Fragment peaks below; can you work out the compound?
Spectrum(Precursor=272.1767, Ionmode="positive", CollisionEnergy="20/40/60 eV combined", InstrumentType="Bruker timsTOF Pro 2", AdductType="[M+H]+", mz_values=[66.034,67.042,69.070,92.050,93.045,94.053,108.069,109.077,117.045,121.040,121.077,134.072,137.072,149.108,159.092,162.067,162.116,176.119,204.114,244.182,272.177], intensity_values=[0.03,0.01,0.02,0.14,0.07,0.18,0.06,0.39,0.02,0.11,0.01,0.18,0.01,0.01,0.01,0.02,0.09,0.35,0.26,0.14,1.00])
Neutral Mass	271.1685
Precursor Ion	C16H22N3O+
Fragments	244.182 C15H22N3+, 204.114 C11H14N3O+, 176.119 C10H14N3+, 162.116 C10H14N2+, 134.072 C7H8N3+, 121.040 C6H5N2O+, 94.053 C5H6N2+, 92.050 C6H6N+
Neutral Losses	CO (carbon monoxide) to 244.182
Formula	C16H21N3O
Rdbe	8
Groups	amide; aniline nitrogen; pyridine; pyrrolidine
Smiles	O=C(c1ccnc(NC2CCCC2)c1)N1CC2CC1C2
Name	4-{2-azabicyclo[2.1.1]hexane-2-carbonyl}-N-cyclopentylpyridin-2-amine
